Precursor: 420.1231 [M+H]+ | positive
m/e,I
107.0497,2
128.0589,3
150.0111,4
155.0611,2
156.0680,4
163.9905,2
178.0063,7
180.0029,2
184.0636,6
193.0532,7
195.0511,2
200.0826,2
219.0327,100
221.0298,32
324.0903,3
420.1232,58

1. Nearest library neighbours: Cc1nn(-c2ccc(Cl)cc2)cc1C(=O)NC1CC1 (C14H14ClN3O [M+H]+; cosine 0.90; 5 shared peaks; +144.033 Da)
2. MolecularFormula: C22H18ClN5O2
3. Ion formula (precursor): C22H19ClN5O2+
4. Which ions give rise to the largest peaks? 219.0327 C11H8ClN2O+, 193.0532 C10H10ClN2+, 156.0680 C10H8N2+
5. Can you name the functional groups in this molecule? amide, benzene ring, pyrazole, pyrimidine, aryl chloride
6. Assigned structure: c1c(C(=O)Nc2ccc(Oc3ncccn3)cc2C)c(-c2ccccc2Cl)nn1C
7. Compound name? 3-(2-chlorophenyl)-1-methyl-N-[2-methyl-4-(pyrimidin-2-yloxy)phenyl]-1H-pyrazole-4-carboxamide
8. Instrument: Bruker timsTOF Pro 2
9. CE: stepped 20/40/60 eV
10. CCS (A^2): 202.1
